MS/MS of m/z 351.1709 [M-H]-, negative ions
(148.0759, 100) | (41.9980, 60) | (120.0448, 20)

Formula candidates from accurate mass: C13H28N4O5S (+0.4 ppm), C15H25N6O2P (+1.5 ppm), C21H24N2O3 (-1.5 ppm); 24 CHNOPSFCl formulas within 5 ppm. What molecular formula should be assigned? C21H24N2O3. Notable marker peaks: 41.9980 = cyanate. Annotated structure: COc1ccc(N2CC(CNC(=O)c3ccc(C)c(C)c3)CC2=O)cc1. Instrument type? Orbitrap ID-X. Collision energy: NCE 45%.
